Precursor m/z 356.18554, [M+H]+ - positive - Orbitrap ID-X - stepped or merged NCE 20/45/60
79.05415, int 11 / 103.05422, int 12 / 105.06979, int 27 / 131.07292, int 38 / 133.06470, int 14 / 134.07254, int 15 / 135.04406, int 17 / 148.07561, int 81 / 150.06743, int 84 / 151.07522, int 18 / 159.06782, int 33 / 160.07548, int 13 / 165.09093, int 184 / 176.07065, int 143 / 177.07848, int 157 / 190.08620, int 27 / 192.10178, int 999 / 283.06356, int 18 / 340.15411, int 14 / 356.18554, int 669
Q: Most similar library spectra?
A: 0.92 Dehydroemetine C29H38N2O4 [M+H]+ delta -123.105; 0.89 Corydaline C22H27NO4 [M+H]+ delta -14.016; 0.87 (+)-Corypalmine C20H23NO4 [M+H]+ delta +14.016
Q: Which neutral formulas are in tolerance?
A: C21H25NO4 (-0.3 ppm), C19H27F2NOS (+0.3 ppm), C16H28F3NO2S (-2.9 ppm), C22H26FNS (+3.6 ppm), C15H34NO2PS2 (+4.0 ppm); 22 CHNOPSFCl formulas within 5 ppm
Q: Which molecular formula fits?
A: C21H25NO4
Q: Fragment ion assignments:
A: 192.10178 C11H14NO2+, 177.07848 C10H11NO2+, 176.07065 C10H10NO2+, 165.09093 C10H13O2+, 150.06743 C9H10O2+
Q: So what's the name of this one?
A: Rotundine
Q: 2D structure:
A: C1c2ccc(OC)c(OC)c2CN2CCc3cc(OC)c(OC)cc3C12
Q: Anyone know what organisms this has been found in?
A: Corydalis cava, Stephania venosa, Corydalis yanhusuo, among others
